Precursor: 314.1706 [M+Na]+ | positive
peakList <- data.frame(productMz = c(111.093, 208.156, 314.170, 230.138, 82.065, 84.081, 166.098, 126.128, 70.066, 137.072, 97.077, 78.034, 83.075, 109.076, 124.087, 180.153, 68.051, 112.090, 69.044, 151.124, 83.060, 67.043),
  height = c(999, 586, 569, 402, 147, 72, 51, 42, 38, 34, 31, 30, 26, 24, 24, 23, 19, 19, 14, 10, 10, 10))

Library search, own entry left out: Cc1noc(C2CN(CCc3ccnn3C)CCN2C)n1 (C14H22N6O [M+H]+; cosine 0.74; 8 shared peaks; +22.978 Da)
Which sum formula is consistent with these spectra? C13H21N7O
Rings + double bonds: 7
Canonical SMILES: CCCCn1nnnc1CN1CCCC1c1noc(C)n1
MS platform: Bruker timsTOF Pro 2
CE: stepped 20/40/60 eV
Collision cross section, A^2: 177.2
